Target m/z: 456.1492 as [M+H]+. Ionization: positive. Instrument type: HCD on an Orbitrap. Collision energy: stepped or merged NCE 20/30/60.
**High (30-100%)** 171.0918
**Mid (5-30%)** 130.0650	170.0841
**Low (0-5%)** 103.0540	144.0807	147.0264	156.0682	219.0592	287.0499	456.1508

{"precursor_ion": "C25H22N5O2S+", "formula": "C25H21N5O2S", "rdbe": "18", "groups": "amide, benzene ring, imidazole, thiazole, pyrimidine", "smiles": "Cn1ccnc1C(NC(=O)c1cnc2sc(Cc3ccccc3)cn2c1=O)c1ccccc1"}
